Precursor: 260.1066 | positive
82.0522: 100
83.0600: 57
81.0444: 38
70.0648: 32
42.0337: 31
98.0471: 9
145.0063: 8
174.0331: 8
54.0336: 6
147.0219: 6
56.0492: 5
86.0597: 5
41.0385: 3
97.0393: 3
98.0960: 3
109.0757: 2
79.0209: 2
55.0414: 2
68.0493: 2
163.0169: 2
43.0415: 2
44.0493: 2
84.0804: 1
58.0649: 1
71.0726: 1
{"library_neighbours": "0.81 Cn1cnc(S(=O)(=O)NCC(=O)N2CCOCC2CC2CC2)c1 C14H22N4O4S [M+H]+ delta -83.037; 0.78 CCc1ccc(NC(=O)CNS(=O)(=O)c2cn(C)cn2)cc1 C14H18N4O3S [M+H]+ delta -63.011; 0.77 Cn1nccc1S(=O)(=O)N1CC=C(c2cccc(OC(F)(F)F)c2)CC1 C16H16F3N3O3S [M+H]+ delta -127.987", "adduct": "[M+H]+", "candidate_formulas": "C10H14F5NO (-0.9 ppm), C10H17N3O3S (+1.0 ppm), C18H13NO (-1.5 ppm), C9H19ClFNO4 (+2.5 ppm), C13H13F4N (+3.5 ppm); 11 CHNOPSFCl formulas within 5 ppm", "formula": "C10H17N3O3S", "fragments": "83.0600 C4H7N2+, 82.0522 C4H6N2+, 81.0444 C4H5N2+, 70.0648 C4H8N+, 42.0337 C2H4N+", "smiles": "CC1CN(S(=O)(=O)c2cn(C)cn2)CCCO1", "instrument": "Orbitrap ID-X", "collision_energy": "NCE 60"}
